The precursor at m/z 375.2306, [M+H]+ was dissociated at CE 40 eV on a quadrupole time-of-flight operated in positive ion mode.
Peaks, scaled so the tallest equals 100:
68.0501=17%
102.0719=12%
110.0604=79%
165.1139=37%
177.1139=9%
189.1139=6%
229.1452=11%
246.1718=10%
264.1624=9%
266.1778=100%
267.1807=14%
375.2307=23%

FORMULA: C19H27FN6O
SMILES: c1(CN2CC(F)CC2CNc2cc(N3CCCC3)ncn2)c(C)noc1C
